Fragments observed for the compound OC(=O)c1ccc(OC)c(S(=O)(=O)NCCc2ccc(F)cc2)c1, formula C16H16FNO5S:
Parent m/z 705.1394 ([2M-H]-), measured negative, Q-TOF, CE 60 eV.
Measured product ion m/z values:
DOMINANT, > 30 % at m/z 109.0458,202.0342,308.0761.
MINOR, ≤ 5 % at m/z 184.0224.
Ion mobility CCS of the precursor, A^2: 249.2
